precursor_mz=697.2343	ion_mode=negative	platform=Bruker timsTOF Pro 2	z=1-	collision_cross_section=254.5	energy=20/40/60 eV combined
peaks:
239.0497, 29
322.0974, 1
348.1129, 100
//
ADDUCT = [2M-H]-
FORMULA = C15H19N5O3S
SMILES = CCc1nnc2n1CCN(C(=O)c1ccc(C)c(S(N)(=O)=O)c1)C2
